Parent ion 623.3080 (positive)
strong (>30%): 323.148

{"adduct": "[2M+Na]+", "formula": "C16H20N4O2", "fragments": "323.148 C16H20N4NaO2+", "rdbe": "9", "instrument": "Bruker timsTOF Pro 2", "collision_energy": "20 eV", "ccs": "249.8"}
